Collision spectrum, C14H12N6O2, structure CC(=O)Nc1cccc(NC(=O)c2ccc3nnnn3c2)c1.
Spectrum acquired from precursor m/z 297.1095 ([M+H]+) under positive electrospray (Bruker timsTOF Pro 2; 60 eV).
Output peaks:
intense, 30-100%: 192.0592,155.0600,140.0489,132.0695,131.0610,128.0507,114.0293,92.0512,75.0230
moderate, 5-30%: 180.0526,171.0814,145.0756
